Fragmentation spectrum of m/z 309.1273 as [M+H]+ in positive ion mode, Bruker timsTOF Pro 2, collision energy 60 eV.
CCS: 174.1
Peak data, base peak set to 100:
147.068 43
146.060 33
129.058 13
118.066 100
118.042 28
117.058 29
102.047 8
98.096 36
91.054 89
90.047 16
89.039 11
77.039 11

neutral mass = 308.1195
precursor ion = C15H21N2O3S+
fragments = 147.068 C9H9NO+; 146.060 C9H8NO+; 118.066 C8H8N+; 118.042 C8H6O+; 117.058 C8H7N+; 98.096 C6H12N+; 91.054 C7H7+; 90.047 C7H6+
diagnostic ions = 91.054 = benzyl/tropylium; 77.039 = phenyl
formula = C15H20N2O3S
rdbe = 7
groups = lactam, sulfonamide, benzene ring, pyrrolidine
smiles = CC1(C)CCN(S(=O)(=O)c2ccc3c(c2)C(=O)NCC3)C1
